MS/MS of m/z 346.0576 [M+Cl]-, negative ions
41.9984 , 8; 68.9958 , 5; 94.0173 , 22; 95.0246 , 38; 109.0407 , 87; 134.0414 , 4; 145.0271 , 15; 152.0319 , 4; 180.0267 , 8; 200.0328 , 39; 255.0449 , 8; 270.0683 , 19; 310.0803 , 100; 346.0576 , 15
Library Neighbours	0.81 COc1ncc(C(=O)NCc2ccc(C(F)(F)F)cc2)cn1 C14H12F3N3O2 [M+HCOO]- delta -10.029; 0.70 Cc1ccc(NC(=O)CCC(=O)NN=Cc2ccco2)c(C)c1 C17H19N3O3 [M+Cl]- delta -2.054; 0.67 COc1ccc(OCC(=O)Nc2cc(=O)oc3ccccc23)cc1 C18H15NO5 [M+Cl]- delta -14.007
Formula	C14H12F3N3O2
Fragments	310.0803 C14H11F3N3O2-; 200.0328 C9H5F3NO-; 109.0407 C5H5N2O-
Smiles	COc1ncc(C(=O)NCc2ccccc2C(F)(F)F)cn1
Name	2-METHOXY-N-{[2-(TRIFLUOROMETHYL)PHENYL]METHYL}PYRIMIDINE-5-CARBOXAMIDE
Instrument	Orbitrap ID-X, MSn scans merged into one pseudo-MS2
Collision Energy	stepped or merged NCE 15/20/40/60
